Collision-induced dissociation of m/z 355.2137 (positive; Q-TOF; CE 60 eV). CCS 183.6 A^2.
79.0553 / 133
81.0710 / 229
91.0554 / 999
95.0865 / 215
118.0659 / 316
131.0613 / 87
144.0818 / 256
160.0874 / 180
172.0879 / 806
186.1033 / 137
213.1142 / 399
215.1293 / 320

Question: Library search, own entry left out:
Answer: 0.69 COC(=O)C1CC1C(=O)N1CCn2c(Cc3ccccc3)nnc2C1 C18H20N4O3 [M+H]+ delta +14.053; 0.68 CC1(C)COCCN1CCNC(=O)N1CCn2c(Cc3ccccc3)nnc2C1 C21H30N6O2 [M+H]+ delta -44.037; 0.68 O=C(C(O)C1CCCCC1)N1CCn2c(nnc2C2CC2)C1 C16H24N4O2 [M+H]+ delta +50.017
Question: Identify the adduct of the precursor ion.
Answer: [M+H]+
Question: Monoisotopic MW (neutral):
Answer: 354.2056
Question: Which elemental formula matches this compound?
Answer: C20H26N4O2
Question: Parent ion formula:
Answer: C20H27N4O2+
Question: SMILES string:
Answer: CC1CCC(CCC(=O)N2CCn3c(Cc4ccccc4)nnc3C2)O1
